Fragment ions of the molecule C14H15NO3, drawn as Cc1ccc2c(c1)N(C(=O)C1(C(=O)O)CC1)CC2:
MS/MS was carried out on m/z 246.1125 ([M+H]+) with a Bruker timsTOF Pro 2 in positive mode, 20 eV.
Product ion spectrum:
m/z=228.1027 | h=100;
m/z=134.0971 | h=68;
m/z=113.0239 | h=52;
m/z=95.0132 | h=11;
m/z=246.1135 | h=10;
m/z=160.0763 | h=7;
m/z=200.1078 | h=2
Ion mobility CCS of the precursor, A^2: 153.6
